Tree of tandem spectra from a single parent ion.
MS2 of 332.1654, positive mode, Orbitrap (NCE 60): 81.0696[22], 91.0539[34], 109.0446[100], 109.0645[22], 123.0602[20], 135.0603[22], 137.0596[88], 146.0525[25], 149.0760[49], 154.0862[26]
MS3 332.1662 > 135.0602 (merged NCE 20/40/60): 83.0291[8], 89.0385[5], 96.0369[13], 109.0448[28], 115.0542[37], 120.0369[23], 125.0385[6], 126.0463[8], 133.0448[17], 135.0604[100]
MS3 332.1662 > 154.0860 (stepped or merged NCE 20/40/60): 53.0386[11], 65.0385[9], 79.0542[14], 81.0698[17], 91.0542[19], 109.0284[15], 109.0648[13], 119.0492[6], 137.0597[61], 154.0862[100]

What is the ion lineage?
C19H23FNO3+ -(C10H15NO3)-> C9H8F+
C19H23FNO3+ -(C11H11FO)-> C8H12NO2+
- Ion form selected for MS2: [M+H]+
- Assigned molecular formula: C19H22FNO3
- SMILES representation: CC(C)c1ccoc1C(=O)NC1(c2cccc(F)c2)CCOCC1
